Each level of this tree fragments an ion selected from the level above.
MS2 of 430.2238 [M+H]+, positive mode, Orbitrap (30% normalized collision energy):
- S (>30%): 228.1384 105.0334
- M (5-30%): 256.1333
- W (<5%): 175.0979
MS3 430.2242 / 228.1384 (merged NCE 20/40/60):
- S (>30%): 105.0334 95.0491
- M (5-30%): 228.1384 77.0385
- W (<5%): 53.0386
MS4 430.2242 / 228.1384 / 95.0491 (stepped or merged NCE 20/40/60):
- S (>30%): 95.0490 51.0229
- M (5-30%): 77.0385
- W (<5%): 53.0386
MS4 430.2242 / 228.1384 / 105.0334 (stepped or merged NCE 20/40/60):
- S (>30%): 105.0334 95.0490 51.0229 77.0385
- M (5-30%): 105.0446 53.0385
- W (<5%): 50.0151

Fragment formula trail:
C25H28N5O2+, minus C10H10N4O gives C15H18NO+, minus C8H13N gives C7H5O+
FORMULA	C25H27N5O2
SMILES	Cn1cnnc1-c1cccc(NC(=O)C2CC3CCCCC3N2C(=O)c2ccccc2)c1
